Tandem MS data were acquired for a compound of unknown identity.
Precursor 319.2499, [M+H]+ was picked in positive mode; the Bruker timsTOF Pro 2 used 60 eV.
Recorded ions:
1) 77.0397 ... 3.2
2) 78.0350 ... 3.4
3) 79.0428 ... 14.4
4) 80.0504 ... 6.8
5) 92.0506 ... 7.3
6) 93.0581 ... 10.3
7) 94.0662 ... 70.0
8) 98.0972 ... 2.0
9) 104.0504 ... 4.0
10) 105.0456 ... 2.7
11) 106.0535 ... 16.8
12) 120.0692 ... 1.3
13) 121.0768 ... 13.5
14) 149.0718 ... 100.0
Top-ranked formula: C18H30N4O. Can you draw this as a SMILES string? CC(C)CN(C(=O)c1ccc(N(C)C)nc1)C1CCN(C)CC1.
